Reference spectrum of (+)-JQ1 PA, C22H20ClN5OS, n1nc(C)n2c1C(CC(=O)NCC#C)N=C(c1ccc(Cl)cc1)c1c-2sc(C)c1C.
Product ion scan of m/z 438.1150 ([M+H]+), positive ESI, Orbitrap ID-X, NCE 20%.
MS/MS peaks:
> 30 %:
383.073 [C19H16ClN4OS+] 438.115 [C22H21ClN5OS+]
5–30 %:
341.063 [C17H14ClN4S+] 342.071 [C19H17ClNOS+] 355.077 [C18H16ClN4S+]
≤ 5 %:
246.069 [C12H12N3OS+] 274.044 [C15H13ClNS+]
